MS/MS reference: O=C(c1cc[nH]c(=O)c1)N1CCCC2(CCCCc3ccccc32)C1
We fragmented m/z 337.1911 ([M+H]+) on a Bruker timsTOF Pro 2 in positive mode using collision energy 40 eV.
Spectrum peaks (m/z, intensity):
94.0297	18
117.0705	21
122.0245	100
129.0707	15
131.0862	24
145.1020	17
157.1022	16
337.1921	35
